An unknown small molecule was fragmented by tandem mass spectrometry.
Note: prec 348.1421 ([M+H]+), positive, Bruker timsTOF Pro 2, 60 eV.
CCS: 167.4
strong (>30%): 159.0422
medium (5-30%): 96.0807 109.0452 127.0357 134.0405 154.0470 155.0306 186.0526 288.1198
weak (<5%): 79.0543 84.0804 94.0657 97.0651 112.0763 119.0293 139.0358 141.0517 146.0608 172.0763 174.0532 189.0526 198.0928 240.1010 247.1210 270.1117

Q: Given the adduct [M+H]+, what is the neutral mass? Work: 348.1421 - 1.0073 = 347.1348 Da.
10 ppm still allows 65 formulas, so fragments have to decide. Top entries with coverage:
C16H20F3NO4 +1.1 ppm, 98%
C11H18FN7O5 -1.5 ppm, 94%
C14H17N7O4 +1.8 ppm, 94%
C17H16F3N5 -2.8 ppm, 98%
C19H19F2NO3 +4.4 ppm, 94%
Same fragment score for C16H20F3NO4 and C17H16F3N5; reported formula C16H20F3NO4 (error +1.1 ppm, RDBE 6).
Candidate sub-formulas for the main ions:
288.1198 C14H17F3NO2+, loss of C2H4O2
186.0526 C9H7F3N+, loss of C7H14O4
159.0422 C8H6F3+, loss of C8H15NO4
155.0306 C8H5F2O+, loss of C8H16FNO3
127.0357 C7H5F2+, loss of C9H16FNO4
109.0452 C7H6F+, loss of C9H15F2NO4
96.0807 C6H10N+, loss of C10H11F3O4
Which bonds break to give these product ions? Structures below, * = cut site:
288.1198 *CCN(CC*)C(=O)C(OC)c1ccccc1C(F)(F)F
159.0422 *C(*)c1ccccc1C(F)(F)F
The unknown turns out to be 1-[4-hydroxy-4-(hydroxymethyl)piperidin-1-yl]-2-methoxy-2-[2-(trifluoromethyl)phenyl]ethan-1-one; its formula is C16H20F3NO4 and its SMILES is COC(C(=O)N1CCC(O)(CO)CC1)c1ccccc1C(F)(F)F.
